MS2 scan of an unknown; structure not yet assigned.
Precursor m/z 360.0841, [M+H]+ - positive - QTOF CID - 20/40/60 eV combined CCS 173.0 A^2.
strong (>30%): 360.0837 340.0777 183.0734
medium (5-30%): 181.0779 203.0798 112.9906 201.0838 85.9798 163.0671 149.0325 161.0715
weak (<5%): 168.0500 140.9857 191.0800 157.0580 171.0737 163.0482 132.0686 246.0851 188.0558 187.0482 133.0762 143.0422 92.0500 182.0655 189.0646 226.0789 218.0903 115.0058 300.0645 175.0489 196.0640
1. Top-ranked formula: C14H13ClF3N5O
2. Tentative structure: O=C(c1ncncc1Cl)N1CCCC(c2ncc(C(F)(F)F)[nH]2)C1
3. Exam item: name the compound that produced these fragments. 5-chloro-4-{3-[5-(trifluoromethyl)-1H-imidazol-2-yl]piperidine-1-carbonyl}pyrimidine
